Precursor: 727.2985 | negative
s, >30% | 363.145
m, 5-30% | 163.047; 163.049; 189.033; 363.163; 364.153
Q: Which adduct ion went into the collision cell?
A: [2M-H]-
Q: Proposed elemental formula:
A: C20H20N4O3
Q: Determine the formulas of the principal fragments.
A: 363.145 C20H19N4O3-
Q: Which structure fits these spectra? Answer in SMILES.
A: CCN(Cc1ccc2[nH]ccc2c1)C(=O)Nc1ccc2c(c1)OCC(=O)N2
Q: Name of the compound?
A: 3-ethyl-3-[(1H-indol-5-yl)methyl]-1-(3-oxo-3,4-dihydro-2H-1,4-benzoxazin-7-yl)urea
Q: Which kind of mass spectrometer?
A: Bruker timsTOF Pro 2
Q: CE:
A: 20/40/60 eV combined
Q: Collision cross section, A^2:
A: 258.1
